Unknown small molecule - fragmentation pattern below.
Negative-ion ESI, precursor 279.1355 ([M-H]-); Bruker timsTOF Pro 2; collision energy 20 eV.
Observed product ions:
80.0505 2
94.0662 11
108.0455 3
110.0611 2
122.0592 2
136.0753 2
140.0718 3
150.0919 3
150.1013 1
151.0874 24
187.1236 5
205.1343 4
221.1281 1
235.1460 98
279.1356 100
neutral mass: 280.1423
precursor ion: C14H19N2O4-
fragments: 235.1460 C13H19N2O2-; 205.1343 C12H17N2O-; 187.1236 C12H15N2-; 151.0874 C8H11N2O-; 108.0455 C6H6NO-; 94.0662 C6H8N-
neutral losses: CO2 (carbon dioxide) to 235.1460
formula: C14H20N2O4
rdbe: 6
groups: carboxylic acid, amide
smiles: C1CC(N(CC(=O)O)C(=O)c2ccc(C)n2C)CCO1
